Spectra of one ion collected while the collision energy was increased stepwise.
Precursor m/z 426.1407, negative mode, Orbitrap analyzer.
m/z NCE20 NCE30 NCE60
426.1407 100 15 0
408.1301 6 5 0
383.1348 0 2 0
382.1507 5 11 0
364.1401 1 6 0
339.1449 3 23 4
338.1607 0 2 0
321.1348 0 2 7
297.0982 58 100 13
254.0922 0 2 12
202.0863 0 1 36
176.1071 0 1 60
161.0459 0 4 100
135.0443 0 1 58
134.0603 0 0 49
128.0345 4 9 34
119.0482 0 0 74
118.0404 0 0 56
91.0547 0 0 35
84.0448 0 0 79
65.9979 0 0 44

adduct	[M-H]-
fragments	382.1507 C19H20N5O4-, 339.1449 C18H19N4O3-, 202.0863 C12H12NO2-, 176.1071 C11H14NO-, 134.0603 C8H8NO-, 128.0345 C5H6NO3-, 119.0482 C6H5N3-, 118.0404 C6H4N3-
formula	C20H21N5O6
smiles	OC(=O)CCC(NC(=O)c1ccc(CCc2c[nH]c3[nH]c(N)nc(=O)c23)cc1)C(=O)O
